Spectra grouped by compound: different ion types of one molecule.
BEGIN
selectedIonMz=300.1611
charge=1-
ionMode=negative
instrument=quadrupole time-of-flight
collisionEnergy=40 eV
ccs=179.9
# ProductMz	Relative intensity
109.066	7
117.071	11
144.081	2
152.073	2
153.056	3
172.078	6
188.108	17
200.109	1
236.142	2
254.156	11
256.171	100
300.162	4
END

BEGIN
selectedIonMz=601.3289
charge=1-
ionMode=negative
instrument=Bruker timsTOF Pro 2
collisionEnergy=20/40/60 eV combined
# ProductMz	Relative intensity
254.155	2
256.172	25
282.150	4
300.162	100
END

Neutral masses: 301.1684 from 300.1611 as [M-H]-, 301.1681 from 601.3289 as [2M-H]-.
Question: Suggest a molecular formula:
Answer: C18H23NO3
Question: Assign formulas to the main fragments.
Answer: from the [M-H]- precursor, 256.171 C17H22NO-; 254.156 C17H20NO-; 188.108 C12H14NO-; 117.071 C9H9-; 109.066 C7H9O-
Question: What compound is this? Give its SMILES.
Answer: O=C(O)C1CCCC(C(=O)NCc2ccc(C3CC3)cc2)C1
